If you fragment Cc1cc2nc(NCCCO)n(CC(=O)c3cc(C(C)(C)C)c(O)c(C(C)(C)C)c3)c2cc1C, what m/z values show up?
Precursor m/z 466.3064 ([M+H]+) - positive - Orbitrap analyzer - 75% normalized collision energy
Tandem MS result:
174.1026:100 202.1338:93 147.0915:85 175.1105:76 233.1536:50 161.0947:48 188.1182:28 203.1430:22
